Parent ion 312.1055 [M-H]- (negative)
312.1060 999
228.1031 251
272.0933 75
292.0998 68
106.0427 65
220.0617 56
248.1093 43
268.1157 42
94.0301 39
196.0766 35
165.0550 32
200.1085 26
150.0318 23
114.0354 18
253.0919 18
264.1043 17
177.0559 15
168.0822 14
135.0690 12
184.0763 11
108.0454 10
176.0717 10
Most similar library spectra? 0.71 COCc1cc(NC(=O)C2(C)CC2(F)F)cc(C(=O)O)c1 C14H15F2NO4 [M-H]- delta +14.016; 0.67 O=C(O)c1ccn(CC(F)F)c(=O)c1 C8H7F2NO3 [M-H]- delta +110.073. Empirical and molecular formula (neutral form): C15H17F2NO4. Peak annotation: 292.0998 C15H15FNO4-, 272.0933 C15H14NO4-, 228.1031 C14H14NO2-. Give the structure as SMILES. COc1cc(C(=O)O)ccc1CCNC(=O)C1C(C)C1(F)F. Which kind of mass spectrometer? Bruker timsTOF Pro 2. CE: 20/40/60 eV combined. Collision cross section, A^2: 176.5.
